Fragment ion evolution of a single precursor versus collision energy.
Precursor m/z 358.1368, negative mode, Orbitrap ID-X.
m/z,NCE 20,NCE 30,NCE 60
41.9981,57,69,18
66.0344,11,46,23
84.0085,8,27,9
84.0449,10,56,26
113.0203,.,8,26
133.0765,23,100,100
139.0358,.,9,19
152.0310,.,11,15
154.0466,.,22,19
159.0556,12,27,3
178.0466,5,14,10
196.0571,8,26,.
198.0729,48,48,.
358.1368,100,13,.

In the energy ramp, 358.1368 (C19H18F2N3O2-) starts as the base peak and 133.0765 (C8H9N2-) ends as it.
Question: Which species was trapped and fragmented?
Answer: [M-H]-
Question: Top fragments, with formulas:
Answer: 178.0466 C10H6F2N-; 159.0556 C9H7N2O-; 154.0466 C8H6F2N-; 152.0310 C8H4F2N-; 139.0358 C8H5F2-; 133.0765 C8H9N2-; 113.0203 C6H3F2-; 84.0449 C4H6NO-
Question: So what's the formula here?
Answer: C19H19F2N3O2
Question: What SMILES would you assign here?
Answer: O=C(Nc1ccc2c(n1)CCC2)N1CC(O)CC1c1ccc(F)c(F)c1
